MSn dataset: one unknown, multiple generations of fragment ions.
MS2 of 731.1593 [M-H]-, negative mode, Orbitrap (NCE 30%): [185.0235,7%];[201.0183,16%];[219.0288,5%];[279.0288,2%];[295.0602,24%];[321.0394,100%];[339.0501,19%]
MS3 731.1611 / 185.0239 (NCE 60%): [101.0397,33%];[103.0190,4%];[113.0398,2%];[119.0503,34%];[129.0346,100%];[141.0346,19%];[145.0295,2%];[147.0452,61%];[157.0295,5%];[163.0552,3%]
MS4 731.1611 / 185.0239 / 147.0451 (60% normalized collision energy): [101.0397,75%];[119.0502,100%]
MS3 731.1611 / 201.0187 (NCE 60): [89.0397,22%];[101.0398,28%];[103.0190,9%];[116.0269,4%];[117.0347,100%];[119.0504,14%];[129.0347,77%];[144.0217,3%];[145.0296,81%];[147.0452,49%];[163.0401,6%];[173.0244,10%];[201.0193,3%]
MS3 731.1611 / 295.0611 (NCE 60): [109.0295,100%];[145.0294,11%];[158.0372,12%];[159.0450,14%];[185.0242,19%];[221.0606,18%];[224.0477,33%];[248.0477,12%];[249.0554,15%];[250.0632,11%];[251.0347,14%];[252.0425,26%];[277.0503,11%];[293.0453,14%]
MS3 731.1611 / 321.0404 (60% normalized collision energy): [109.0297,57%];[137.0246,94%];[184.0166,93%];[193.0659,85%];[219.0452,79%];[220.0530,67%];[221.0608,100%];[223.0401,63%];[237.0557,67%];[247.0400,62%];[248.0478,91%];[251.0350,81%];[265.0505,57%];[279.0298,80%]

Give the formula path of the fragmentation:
C37H31O16-, minus C26H26O13 gives C11H5O3-
C37H31O16-, minus C26H26O12 gives C11H5O4-
C37H31O16-, minus C20H20O11 gives C17H11O5-
C37H31O16-, minus C19H22O10 gives C18H9O6-
Question: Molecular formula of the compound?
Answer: C37H32O16
Question: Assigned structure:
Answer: COC(=O)C(Cc1ccc(O)c(O)c1)OC(=O)C=Cc1ccc(O)c2c1C(C(=O)OC(Cc1ccc(O)c(O)c1)C(=O)O)C(c1ccc(O)c(O)c1)O2
Question: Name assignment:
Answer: 9'-Methyl lithospermate B
